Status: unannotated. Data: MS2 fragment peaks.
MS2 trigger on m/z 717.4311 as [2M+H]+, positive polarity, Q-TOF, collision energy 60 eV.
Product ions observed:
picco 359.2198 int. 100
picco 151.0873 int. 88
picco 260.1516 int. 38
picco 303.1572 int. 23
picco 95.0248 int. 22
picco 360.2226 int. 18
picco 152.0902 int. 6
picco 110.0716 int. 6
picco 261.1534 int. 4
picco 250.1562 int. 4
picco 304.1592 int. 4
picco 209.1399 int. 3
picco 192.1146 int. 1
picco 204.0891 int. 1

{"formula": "C18H26N6O2", "rdbe": "9", "groups": "amide, methoxy, pyrrolidine, pyrazole", "smiles": "COC1CC(c2nnc3n2CCC3)N(C(=O)c2cnn(C(C)(C)C)c2)C1"}
